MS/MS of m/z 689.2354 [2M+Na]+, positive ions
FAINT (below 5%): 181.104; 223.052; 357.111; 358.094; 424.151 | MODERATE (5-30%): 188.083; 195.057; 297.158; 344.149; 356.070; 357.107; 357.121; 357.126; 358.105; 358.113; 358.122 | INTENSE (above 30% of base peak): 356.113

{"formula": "C17H20ClN3O2", "fragments": "356.113 C17H20ClN3NaO2+, 223.052 C12H12ClO2+, 195.057 C11H12ClO+", "smiles": "CCn1cc(NC(=O)C2(c3ccccc3Cl)CCOCC2)cn1", "name": "4-(2-chlorophenyl)-N-(1-ethyl-1H-pyrazol-4-yl)oxane-4-carboxamide", "instrument": "Bruker timsTOF Pro 2", "collision_energy": "60 eV", "ccs": "257.8"}
